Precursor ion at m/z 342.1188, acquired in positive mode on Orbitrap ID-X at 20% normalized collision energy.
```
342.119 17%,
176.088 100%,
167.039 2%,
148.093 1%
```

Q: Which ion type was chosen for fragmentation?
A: [M+H]+
Q: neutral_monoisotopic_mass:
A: 341.1122
Q: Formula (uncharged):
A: C14H17F2N5OS
Q: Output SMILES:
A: O=C(Nc1cn[nH]c1-c1nccs1)C1CCN(CC(F)F)CC1
